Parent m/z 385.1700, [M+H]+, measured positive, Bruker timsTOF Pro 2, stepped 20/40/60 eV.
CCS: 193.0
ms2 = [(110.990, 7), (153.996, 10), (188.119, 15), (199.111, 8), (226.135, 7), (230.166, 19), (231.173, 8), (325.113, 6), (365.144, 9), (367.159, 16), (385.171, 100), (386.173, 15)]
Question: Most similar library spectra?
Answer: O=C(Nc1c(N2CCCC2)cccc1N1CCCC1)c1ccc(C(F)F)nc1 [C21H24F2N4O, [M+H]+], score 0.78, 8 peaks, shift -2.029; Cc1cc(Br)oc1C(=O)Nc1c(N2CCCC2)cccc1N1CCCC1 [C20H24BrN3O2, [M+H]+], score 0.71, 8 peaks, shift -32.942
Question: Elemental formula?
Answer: C20H24N4O2S
Question: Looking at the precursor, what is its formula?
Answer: C20H25N4O2S+
Question: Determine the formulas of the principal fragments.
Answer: 367.159 C20H23N4OS+; 230.166 C14H20N3+; 188.119 C11H14N3+; 153.996 C6H4NO2S+; 110.990 C5H3OS+
Question: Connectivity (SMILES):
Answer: c1(C(N)=O)ccc(C(=O)Nc2c(N3CCCC3)cccc2N2CCCC2)s1
